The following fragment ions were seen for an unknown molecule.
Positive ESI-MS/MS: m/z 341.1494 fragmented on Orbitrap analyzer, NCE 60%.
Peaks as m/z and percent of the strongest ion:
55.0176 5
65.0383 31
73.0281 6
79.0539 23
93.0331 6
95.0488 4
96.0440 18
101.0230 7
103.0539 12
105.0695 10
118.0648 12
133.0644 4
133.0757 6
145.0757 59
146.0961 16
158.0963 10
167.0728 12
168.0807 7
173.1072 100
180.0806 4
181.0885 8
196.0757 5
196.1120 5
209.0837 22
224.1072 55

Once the [M+H]+ adduct is accounted for, M = 341.1494 - 1.0073 = 340.1421 Da.
Note: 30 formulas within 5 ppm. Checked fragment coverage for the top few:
C19H20N2O4 -0.5 ppm, 100%
C14H21ClN6O2 +2.0 ppm, 90%
C13H21N6O3P +2.5 ppm, 98%
C12H20N8O2S -2.6 ppm, 80%
C12H17FN8O3 +4.0 ppm, 100%
Rather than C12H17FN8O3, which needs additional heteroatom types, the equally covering C19H20N2O4 is selected (-0.5 ppm, RDBE 11).
Top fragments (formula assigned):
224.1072 C15H14NO+, loss of C4H7NO3
209.0837 C14H11NO+, loss of C5H10NO3
173.1072 C11H13N2+, loss of C8H8O4
146.0961 C10H12N+, loss of C9H9NO4
145.0757 C9H9N2+, loss of C10H12O4
96.0440 C5H6NO+, loss of C14H15NO3
79.0539 C6H7+, loss of C13H14N2O4
Cleavage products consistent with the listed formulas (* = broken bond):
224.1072 *N=C(CC(*)c1ccc(CC)cc1)c1ccco1
173.1072 *C1=NN(*)C(c2ccc(CC)cc2)C1
96.0440 *N=C(*)c1ccco1
79.0539 *c1ccc(*)cc1
Everything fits CCc1ccc(C2CC(c3ccco3)=NN2C(=O)CCC(=O)O)cc1, a C19H20N2O4 molecule.
